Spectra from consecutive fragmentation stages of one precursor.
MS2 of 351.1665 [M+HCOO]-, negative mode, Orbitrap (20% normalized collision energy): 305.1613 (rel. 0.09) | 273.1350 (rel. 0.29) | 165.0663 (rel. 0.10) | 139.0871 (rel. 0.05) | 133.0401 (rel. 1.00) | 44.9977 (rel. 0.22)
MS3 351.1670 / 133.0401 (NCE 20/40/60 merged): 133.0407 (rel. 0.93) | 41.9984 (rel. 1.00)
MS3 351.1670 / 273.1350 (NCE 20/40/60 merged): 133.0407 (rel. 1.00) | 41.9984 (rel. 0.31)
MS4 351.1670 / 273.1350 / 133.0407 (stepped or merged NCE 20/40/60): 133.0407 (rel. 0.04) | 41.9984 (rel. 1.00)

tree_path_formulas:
C16H23N4O5-, minus C9H18N2O4 gives C7H5N2O-
C16H23N4O5-, minus C2H6O3 gives C14H17N4O2-, minus C7H12N2O gives C7H5N2O-
formula	C15H22N4O3
smiles	O=C(Nc1cccc(NC(=O)NCC2(NC)CCC2)c1)OC
